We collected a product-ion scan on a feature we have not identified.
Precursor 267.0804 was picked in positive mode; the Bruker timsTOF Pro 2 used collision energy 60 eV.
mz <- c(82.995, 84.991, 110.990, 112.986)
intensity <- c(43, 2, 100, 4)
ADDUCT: [M+H]+
FORMULA: C12H14N2O3S
SMILES: c1sccc1C(=O)NCCN1C(=O)CCCC1=O
